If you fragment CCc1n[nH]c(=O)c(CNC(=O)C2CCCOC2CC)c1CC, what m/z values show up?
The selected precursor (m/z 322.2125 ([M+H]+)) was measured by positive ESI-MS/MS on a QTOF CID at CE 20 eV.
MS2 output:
71.0484 3
113.0961 12
141.0909 7
165.1028 46
182.1294 75
208.1084 11
264.1704 5
304.2027 11
322.2132 100
CCS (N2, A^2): 177.5
